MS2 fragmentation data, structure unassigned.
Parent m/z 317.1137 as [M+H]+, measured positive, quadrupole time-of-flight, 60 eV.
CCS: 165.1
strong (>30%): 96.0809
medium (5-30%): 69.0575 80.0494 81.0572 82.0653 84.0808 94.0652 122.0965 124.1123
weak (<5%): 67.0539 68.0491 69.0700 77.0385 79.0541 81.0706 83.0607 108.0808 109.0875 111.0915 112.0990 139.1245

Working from [M+H]+: M = 317.1137 - 1.0073 = 316.1064 Da.
Taking C14H18F2N2O2S from the 58 candidates at 10 ppm (+2.3 ppm error, RDBE 6).
Here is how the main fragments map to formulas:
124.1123 C8H14N+, loss of C6H5F2NO2S
122.0965 C8H12N+, loss of C6H7F2NO2S
96.0809 C6H10N+, loss of C8H9F2NO2S
94.0652 C6H8N+, loss of C8H11F2NO2S
84.0808 C5H10N+, loss of C9H9F2NO2S; tetrahydropyridinium (piperidine type)
82.0653 C5H8N+, loss of C9H11F2NO2S
69.0575 C4H7N+, loss of C10H12F2NO2S
The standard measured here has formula C14H18F2N2O2S and structure C1CCCC2C(NS(=O)(=O)c3ccc(F)cc3F)CCN12.
